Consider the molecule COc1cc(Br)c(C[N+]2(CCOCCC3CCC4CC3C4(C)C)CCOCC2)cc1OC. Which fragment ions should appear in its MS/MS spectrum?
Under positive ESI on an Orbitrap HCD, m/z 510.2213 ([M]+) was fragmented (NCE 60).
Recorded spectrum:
107.049 8 C7H7O+; 184.960 7 C7H6BrO+; 213.963 3 C8H7BrO2+; 228.986 100 C9H10BrO2+
